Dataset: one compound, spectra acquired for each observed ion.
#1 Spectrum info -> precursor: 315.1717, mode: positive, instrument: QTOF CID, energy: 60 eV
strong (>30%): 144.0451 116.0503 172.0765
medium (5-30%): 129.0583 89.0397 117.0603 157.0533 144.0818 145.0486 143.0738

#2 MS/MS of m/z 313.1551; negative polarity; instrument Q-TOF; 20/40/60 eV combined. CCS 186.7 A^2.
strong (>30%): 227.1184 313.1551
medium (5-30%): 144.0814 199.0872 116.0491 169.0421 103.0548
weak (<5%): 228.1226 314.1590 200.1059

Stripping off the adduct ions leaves 314.1644 from 315.1717 as [M+H]+, 314.1624 from 313.1551 as [M-H]-.
- Which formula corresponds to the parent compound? C18H22N2O3
- Which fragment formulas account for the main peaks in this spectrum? from the [M-H]- precursor, 227.1184 C14H15N2O-, 199.0872 C12H11N2O-, 144.0814 C10H10N-, 116.0491 C8H6N-
- Annotation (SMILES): C1(N(CC(C)C(=O)O)C(=O)c2cn(CC)c3ccccc23)CC1
